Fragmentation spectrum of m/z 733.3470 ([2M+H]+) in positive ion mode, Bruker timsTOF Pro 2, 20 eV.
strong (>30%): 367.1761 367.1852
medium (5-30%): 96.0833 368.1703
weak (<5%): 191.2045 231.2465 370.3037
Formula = C20H22N4O3
Precursor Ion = C40H45N8O6+
Fragments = 367.1761 C20H23N4O3+
Groups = amide, tertiary amine, benzene ring, piperidine, furan
Smiles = CN1CCC(N(Cc2ccco2)C(=O)c2n[nH]c3ccccc3c2=O)CC1
Name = N-[(furan-2-yl)methyl]-N-(1-methylpiperidin-4-yl)-4-oxo-1,4-dihydrocinnoline-3-carboxamide
